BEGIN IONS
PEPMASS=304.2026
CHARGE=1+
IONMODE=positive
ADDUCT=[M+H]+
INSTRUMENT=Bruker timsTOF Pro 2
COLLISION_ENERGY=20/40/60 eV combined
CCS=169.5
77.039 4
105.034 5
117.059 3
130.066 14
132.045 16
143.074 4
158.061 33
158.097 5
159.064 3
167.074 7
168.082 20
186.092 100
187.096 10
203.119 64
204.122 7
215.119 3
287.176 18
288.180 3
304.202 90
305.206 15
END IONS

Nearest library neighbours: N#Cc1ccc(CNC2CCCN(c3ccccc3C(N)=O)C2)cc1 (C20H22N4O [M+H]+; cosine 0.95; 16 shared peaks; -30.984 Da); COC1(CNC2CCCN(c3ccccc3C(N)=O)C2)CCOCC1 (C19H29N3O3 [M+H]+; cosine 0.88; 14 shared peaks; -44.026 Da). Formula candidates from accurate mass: C17H25N3O2 (+2.1 ppm), C15H30NO3P (-3.3 ppm), C16H30ClNO2 (-3.9 ppm); 10 CHNOPSFCl formulas within 10 ppm. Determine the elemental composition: C17H25N3O2. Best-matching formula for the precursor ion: C17H26N3O2+. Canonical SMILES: c1cccc(N2CCCC(NCC3(C)COC3)C2)c1C(N)=O.
